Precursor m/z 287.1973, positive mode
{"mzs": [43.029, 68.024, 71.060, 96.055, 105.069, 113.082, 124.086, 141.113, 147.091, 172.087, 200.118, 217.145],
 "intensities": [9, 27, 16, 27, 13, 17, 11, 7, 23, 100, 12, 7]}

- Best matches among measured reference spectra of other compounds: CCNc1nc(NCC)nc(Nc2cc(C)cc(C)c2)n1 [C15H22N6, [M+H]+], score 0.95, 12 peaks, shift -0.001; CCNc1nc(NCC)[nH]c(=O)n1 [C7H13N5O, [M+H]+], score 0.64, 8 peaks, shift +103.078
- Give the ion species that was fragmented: [M+H]+
- Monoisotopic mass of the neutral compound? 286.1906
- What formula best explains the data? C15H22N6
- Assign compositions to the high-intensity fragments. 105.069 C8H9+
- RDB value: 8
- Structure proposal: CCNc1nc(NCC)nc(Nc2ccc(C)c(C)c2)n1
- MS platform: Orbitrap ID-X
- Collision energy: 60% (normalized)
